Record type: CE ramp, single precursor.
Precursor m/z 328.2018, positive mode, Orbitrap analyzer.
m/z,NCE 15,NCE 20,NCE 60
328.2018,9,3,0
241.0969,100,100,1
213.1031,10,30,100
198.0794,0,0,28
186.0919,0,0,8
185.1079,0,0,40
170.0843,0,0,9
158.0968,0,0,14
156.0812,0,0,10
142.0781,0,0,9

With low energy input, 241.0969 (C14H13N2O2+) is the prominent product ion; with high energy input, 213.1031 (C13H13N2O+) is.
Adduct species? [M+H]+. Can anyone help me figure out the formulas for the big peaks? 241.0969 C14H13N2O2+; 213.1031 C13H13N2O+; 198.0794 C12H10N2O+; 185.1079 C12H13N2+. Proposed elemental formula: C19H25N3O2. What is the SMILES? Cc1ccc(-c2ccc(=O)n(CC(=O)NCCC(C)C)n2)cc1C.
